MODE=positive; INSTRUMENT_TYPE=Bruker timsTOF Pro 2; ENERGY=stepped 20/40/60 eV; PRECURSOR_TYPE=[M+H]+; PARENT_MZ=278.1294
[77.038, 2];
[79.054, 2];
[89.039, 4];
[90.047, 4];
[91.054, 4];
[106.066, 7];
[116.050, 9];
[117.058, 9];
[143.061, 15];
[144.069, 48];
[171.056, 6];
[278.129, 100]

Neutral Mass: 277.1215
Formula: C17H15N3O
Smiles: Cc1ccc(NC(=O)c2ccc(-n3ccnc3)cc2)cc1
